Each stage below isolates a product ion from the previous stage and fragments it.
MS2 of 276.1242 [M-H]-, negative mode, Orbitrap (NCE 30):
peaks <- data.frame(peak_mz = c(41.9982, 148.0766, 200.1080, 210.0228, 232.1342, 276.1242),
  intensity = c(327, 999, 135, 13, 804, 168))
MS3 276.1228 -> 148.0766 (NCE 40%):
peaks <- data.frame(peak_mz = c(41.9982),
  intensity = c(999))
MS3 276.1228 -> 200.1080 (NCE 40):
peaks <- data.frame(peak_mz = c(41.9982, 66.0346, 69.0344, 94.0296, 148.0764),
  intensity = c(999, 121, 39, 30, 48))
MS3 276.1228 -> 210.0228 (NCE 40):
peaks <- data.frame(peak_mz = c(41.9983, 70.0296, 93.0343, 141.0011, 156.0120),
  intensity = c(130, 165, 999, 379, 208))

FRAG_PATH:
C15H18NO4- -(C6H8O3)-> C9H10NO-
C15H18NO4- -(C2H4O3)-> C13H14NO-
Q: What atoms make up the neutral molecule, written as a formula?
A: C15H19NO4
Q: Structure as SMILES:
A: CCc1ccccc1C(=O)N1CCC(OC)(C(=O)O)C1
